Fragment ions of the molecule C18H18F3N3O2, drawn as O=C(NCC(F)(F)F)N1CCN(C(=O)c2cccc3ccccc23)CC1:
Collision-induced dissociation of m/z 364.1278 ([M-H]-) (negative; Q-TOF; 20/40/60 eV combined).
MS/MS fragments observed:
Ion m/z|Relative [%]
103.996|5.3
124.001|2.9
127.055|25.9
239.119|100.0
364.128|16.6
